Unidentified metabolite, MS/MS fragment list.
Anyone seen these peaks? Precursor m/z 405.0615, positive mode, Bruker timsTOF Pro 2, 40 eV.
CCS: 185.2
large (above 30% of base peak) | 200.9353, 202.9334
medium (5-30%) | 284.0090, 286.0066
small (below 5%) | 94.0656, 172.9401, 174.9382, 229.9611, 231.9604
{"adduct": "[M+H]+", "formula": "C19H18BrFN2O2", "smiles": "O=C(Nc1ccccc1)C1CCN(C(=O)c2cc(F)ccc2Br)CC1", "name": "1-(2-bromo-5-fluorobenzoyl)-N-phenylpiperidine-4-carboxamide"}
